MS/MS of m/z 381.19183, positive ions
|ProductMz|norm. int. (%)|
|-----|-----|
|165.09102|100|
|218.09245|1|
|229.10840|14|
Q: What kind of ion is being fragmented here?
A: [M+H]+
Q: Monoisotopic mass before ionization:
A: 380.1848
Q: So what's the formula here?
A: C21H24N4O3
Q: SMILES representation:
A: CCOc1cc(CNC(=O)c2cn(-c3ccc(C)c(C)c3)nn2)ccc1OC
Q: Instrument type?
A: Orbitrap ID-X
Q: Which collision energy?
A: 15% (normalized)
